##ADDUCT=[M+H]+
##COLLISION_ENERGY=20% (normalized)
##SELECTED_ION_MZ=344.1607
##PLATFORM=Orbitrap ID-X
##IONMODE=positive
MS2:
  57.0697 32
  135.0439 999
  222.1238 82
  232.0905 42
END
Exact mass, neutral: 343.1532. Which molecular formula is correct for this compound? C18H21N3O4. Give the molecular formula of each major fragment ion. 222.1238 C11H16N3O2+, 135.0439 C8H7O2+, 57.0697 C4H9+. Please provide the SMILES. CC(C)(C)c1noc(C2CC(=O)N(Cc3ccc4c(c3)OCO4)C2)n1.
